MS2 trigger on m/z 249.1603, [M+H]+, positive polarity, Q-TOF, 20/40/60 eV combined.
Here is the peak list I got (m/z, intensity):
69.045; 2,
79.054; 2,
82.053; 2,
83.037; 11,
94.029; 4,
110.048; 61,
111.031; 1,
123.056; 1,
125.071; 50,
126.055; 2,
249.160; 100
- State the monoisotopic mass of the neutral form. 248.1525
- What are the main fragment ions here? 125.071 C6H9N2O+, 110.048 C5H6N2O+, 94.029 C5H4NO+, 83.037 C4H5NO+
- What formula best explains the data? C14H20N2O2
- Unsaturation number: 6
- Groups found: amide; methoxy; pyridine
- Write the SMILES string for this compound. COc1ccncc1NC(=O)CCC1CCCC1
